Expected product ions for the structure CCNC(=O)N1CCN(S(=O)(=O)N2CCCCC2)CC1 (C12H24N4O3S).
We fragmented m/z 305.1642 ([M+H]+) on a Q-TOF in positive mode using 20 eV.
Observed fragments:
Big peaks (30-100%):
234.127 [C9H20N3O2S+]
Mid-size peaks (5-30%):
149.039,86.097 [C5H12N+]
Small peaks (0-5%):
112.076 [C6H10NO+]
Collision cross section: 165.1
